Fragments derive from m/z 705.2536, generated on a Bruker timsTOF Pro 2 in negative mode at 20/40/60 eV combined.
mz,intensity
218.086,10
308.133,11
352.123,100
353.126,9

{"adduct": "[2M-H]-", "formula": "C17H23NO5S", "smiles": "C1CCC2(C1)CCC(CNS(=O)(=O)Cc1cccc(C(=O)O)c1)O2"}
